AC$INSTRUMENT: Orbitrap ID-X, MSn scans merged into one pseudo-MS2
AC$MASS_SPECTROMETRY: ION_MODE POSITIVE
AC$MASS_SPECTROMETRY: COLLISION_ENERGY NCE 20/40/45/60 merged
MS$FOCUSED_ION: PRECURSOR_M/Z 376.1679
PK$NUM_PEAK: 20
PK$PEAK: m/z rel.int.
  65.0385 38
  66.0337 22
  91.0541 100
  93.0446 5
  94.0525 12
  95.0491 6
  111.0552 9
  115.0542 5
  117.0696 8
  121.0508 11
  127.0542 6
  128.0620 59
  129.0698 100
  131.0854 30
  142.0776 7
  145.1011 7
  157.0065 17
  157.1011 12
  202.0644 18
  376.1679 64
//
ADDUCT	[M+H]+
FORMULA	C19H25N3O3S
SMILES	CN(C)S(=O)(=O)c1ccc(NCC2(c3ccccc3)CCOCC2)nc1
